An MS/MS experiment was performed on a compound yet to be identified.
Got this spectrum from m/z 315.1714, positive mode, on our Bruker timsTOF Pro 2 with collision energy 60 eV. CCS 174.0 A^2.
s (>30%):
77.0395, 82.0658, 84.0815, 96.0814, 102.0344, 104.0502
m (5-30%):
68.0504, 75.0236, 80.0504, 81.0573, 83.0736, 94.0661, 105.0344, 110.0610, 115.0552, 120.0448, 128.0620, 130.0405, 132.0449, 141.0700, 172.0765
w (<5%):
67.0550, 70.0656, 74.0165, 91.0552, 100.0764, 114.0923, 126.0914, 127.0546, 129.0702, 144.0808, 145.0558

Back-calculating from [M+H]+, 315.1714 - 1.0073 yields a neutral mass of 314.1641 Da.
Only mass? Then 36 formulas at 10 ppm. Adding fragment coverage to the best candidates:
C18H22N2O3 +3.4 ppm, 99%
C16H19FN6 -4.5 ppm, 96%
C13H20F2N6O -8.1 ppm, 93%
In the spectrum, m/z 110.0610 is attributed to C6H8NO+ from C18H22N2O3, which C16H19FN6 cannot reproduce.
Fragments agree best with C18H22N2O3, which has 9 rings plus double bonds and a +3.4 ppm error.
Consistent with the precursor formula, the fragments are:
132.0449 C8H6NO+, loss of C10H17NO2
104.0502 C7H6N+, loss of C11H17NO3
102.0344 C7H4N+, loss of C11H19NO3
96.0814 C6H10N+, loss of C12H13NO3
84.0815 C5H10N+, loss of C13H13NO3; tetrahydropyridinium (piperidine type)
83.0736 C5H9N+, loss of C13H14NO3
82.0658 C5H8N+, loss of C13H15NO3
77.0395 C6H5+, loss of C12H18N2O3; phenyl
68.0504 C4H6N+, loss of C14H17NO3
Possible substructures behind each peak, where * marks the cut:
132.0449 *COc1ccccc1C#N
104.0502 *c1ccccc1C#N
102.0344 *c1ccccc1C#N
84.0815 *C1CCCN(*)C1
Note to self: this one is N#Cc1ccccc1OCC(=O)N1CCCC(OCC2CC2)C1, C18H22N2O3.
Stereochemistry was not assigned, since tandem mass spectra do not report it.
